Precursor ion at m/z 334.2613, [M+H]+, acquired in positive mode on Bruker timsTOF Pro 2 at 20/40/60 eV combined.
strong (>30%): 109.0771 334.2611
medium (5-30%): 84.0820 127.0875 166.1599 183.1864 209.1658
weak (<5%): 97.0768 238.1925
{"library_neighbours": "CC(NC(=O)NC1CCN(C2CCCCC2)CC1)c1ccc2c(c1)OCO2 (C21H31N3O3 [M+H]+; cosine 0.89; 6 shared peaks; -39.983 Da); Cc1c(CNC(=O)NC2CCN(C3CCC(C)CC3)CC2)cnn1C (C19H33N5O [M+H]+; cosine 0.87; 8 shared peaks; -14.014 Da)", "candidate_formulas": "C15H32FN5O2 (+0.1 ppm), C16H36N3O2P (-1.5 ppm), C17H36ClN3O (-2.0 ppm), C18H31N5O (+3.5 ppm), C15H35N5OS (-6.6 ppm); 7 CHNOPSFCl formulas within 10 ppm", "formula": "C18H31N5O", "smiles": "Cc1c(CNC(=O)NCC2CCCN2C2CCCCC2)cnn1C", "name": "1-[(1-cyclohexylpyrrolidin-2-yl)methyl]-3-[(1,5-dimethyl-1H-pyrazol-4-yl)methyl]urea"}
